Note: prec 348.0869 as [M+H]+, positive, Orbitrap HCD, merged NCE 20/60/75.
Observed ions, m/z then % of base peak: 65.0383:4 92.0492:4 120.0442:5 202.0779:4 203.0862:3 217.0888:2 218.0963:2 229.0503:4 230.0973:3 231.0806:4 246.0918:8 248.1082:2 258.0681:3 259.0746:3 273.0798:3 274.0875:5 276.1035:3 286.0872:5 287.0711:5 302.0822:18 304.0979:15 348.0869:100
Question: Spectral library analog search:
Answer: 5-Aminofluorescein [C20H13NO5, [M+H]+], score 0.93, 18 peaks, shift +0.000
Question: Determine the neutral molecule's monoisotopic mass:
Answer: 347.0794
Question: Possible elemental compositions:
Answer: C20H13NO5 (+0.7 ppm), C8H16F3N7OS2 (-3.9 ppm), C12H18Cl2F3N3O (+5.0 ppm); 45 CHNOPSFCl formulas within 5 ppm
Question: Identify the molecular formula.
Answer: C20H13NO5
Question: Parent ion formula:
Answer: C20H14NO5+
Question: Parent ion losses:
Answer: CO2 (carbon dioxide) to 304.0979; CH2O2 (formic acid (or H2O + CO)) to 302.0822
Question: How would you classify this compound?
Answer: Organoheterocyclic compounds > Benzopyrans > 1-benzopyrans
Question: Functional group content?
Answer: lactone, phenol, aniline nitrogen, benzene ring
Question: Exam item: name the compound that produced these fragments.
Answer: 6-Aminofluorescein
Question: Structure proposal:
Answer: Oc1ccc2c(c1)Oc1cc(O)ccc1C21OC(=O)c2ccc(N)cc21
